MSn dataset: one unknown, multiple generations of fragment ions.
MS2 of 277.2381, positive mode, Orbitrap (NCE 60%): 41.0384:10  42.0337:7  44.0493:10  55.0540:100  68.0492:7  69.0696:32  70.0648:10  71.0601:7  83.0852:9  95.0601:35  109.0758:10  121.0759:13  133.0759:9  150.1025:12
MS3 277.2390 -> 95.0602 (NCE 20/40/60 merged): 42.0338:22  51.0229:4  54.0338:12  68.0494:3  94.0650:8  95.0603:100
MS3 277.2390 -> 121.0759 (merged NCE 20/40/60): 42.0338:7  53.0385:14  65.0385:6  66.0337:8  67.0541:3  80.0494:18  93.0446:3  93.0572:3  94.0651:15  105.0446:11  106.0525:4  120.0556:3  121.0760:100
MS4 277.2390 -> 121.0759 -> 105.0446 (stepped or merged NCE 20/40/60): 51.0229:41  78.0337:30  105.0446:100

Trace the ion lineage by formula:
C16H29N4+ -(C11H22N2)-> C5H7N2+
C16H29N4+ -(C9H20N2)-> C7H9N2+ -(CH4)-> C6H5N2+
Question: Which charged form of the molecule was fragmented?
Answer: [M+H]+
Question: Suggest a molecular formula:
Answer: C16H28N4
Question: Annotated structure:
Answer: C1C(c2cnn(C)c2)C(N)CN1CCC(C)(C)C1CC1
